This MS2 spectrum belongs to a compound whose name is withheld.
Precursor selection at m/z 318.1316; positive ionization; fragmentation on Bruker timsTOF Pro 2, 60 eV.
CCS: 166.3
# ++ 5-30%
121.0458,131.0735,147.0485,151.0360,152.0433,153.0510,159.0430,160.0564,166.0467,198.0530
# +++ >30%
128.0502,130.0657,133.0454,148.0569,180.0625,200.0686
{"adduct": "[M+H]+", "formula": "C15H18F3NO3", "groups": "carboxylic acid, tertiary amine, benzene ring, morpholine, trifluoromethyl", "smiles": "CCC(C(=O)O)N1CCOC(c2ccccc2C(F)(F)F)C1"}
